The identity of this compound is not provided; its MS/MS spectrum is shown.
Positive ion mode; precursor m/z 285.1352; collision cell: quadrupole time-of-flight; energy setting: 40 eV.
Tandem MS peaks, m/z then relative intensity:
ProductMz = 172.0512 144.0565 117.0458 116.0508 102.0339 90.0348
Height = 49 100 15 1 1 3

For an [M+H]+ ion, the uncharged species has mass 285.1352 - 1.0073 = 284.1279 Da.
Against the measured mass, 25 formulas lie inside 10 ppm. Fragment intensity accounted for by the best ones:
C8H16N10S -0.3 ppm, 100%
C12H17FN4O3 -1.9 ppm, 100%
C15H16N4O2 +2.1 ppm, 100%
C13H21N2O3P -3.7 ppm, 100%
Equal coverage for C15H16N4O2 and C8H16N10S in the MS/MS; the formula we report is C15H16N4O2 (+2.1 ppm, RDBE 10).
Interpreting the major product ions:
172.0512 C9H6N3O+, loss of C6H11NO
144.0565 C8H6N3+, loss of C7H11NO2
90.0348 C6H4N+, loss of C9H13N3O2
It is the C15H16N4O2 compound drawn as O=C(c1cccc(-c2ncn[nH]2)c1)N1CCOCC12CC2.
